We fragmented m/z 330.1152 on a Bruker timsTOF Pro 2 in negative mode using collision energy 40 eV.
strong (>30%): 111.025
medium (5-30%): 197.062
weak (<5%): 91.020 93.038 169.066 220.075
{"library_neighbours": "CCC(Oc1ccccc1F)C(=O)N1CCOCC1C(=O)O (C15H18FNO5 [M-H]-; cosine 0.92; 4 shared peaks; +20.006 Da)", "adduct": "[M-H]-", "formula": "C18H18FNO4", "fragments": "197.062 C10H10FO3-; 111.025 C6H4FO-", "smiles": "O=C(O)C1c2ccccc2OCCN1CCOc1ccccc1F"}
